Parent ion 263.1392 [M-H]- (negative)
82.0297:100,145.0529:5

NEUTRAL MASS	264.1474
FORMULA	C14H20N2O3
FRAGMENTS	145.0529 C9H7NO-, 82.0297 C4H4NO-
SMILES	Cc1cc(CN2C(C(=O)O)CC3CCCCC32)no1
INSTRUMENT	Bruker timsTOF Pro 2
COLLISION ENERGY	60 eV
CCS	164.8
